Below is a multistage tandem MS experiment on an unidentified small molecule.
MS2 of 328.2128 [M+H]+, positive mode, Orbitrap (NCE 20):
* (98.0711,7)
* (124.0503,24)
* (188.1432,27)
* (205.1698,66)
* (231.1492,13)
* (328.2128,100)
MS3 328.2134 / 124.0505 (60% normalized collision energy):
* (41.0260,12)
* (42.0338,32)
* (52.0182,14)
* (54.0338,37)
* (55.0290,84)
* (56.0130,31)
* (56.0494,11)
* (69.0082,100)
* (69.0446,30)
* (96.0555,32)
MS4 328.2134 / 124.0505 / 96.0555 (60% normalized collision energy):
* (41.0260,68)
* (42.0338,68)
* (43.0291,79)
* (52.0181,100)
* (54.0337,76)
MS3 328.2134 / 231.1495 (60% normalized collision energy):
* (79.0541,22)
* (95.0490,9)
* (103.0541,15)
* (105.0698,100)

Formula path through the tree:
C18H26N5O+, minus C13H20N2 gives C5H6N3O+, minus CO gives C4H6N3+
C18H26N5O+, minus C4H7N3 gives C14H19N2O+
Q: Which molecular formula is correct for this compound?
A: C18H25N5O
Q: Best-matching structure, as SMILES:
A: Cn1ccc(NC(=O)NC2CCN(CCc3ccccc3)CC2)n1
